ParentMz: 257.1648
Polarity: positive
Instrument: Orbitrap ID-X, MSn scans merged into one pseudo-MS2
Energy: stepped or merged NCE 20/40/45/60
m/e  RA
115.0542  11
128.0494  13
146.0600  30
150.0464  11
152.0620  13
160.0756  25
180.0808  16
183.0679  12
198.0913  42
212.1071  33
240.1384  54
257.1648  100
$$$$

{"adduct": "[M+H]+", "formula": "C16H20N2O", "class": "Phenanthrolines", "np_class": "Alkaloids / Pseudoalkaloids", "groups": "secondary amine, pyridine, piperidine", "name": "huperzine b", "smiles": "CC1=CC2Cc3[nH]c(=O)ccc3C3(C1)NCCCC23", "main_family": "Lycopodiaceae"}
